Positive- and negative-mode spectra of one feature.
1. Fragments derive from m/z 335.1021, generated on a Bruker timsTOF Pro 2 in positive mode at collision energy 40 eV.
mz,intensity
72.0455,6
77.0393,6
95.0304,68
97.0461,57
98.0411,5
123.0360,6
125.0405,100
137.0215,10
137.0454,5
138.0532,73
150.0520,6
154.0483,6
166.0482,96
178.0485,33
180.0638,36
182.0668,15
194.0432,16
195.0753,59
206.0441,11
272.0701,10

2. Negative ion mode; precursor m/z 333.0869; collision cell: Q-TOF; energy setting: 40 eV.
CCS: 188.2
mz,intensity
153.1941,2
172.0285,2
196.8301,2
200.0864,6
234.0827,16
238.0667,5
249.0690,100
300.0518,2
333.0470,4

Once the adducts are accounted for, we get 334.0948 from 335.1021 as [M+H]+; 334.0942 from 333.0869 as [M-H]-.
MolecularFormula: C14H14F4N2O3. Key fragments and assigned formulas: from the [M+H]+ precursor, 272.0701 C13H10F4NO+; 182.0668 C6H9F3N2O+; 180.0638 C7H9F3NO+; 166.0482 C6H7F3NO+; 138.0532 C5H7F3N+. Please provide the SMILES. NC(=O)C1CN(C(=O)COc2ccc(F)cc2)CC1C(F)(F)F. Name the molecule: (3S,4S)-1-[2-(4-fluorophenoxy)acetyl]-4-(trifluoromethyl)pyrrolidine-3-carboxamide.
